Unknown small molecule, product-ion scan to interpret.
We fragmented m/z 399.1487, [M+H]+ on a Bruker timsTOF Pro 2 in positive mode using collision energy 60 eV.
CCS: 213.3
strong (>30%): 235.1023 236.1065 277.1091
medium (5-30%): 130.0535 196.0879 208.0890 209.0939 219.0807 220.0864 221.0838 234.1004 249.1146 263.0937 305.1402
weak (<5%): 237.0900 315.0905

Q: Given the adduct [M+H]+, what is the neutral mass? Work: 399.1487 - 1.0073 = 398.1414 Da.
Of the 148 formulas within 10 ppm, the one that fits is C20H22N4O3S (+0.4 ppm, RDBE 12).
With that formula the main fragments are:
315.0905 C15H15N4O2S+, loss of C5H8O
305.1402 C18H17N4O+, loss of C2H6O2S
277.1091 C16H13N4O+, loss of C4H10O2S
263.0937 C15H11N4O+, loss of C5H12O2S
249.1146 C15H13N4+, loss of C5H10O3S
220.0864 C14H10N3+, loss of C6H13NO3S
130.0535 C8H6N2+, loss of C12H17N2O3S
Conclusion: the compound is CC(C)CC(=O)Nc1ccc(Nc2ncnc3ccc(S(C)(=O)=O)cc23)cc1, formula C20H22N4O3S.
